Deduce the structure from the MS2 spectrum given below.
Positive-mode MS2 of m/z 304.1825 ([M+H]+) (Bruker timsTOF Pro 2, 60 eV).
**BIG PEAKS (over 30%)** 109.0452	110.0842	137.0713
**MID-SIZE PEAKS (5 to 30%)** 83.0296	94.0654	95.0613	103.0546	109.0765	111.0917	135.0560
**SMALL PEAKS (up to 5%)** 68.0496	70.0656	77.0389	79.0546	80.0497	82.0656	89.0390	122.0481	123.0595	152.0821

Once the [M+H]+ adduct is accounted for, M = 304.1825 - 1.0073 = 303.1752 Da.
Elemental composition C17H22FN3O (+1.8 ppm, RDBE 8), picked from 16 formulas within 10 ppm.
Annotated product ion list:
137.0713 C7H9N2O+, loss of C10H14FN
111.0917 C6H11N2+, loss of C11H12FNO
110.0842 C6H10N2+, loss of C11H13FNO
109.0765 C6H9N2+, loss of C11H14FNO
109.0452 C7H6F+, loss of C10H17N3O; fluorobenzyl
Fragment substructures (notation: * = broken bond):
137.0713 *C(=O)c1c(C)nn(C)c1C
111.0917 *c1c(C)nn(C)c1C
110.0842 *c1c(C)nn(C)c1C
109.0765 *c1c(C)nn(C)c1C
The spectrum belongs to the C17H22FN3O compound Cc1nn(C)c(C)c1C(=O)NCC(C)(C)c1ccccc1F.
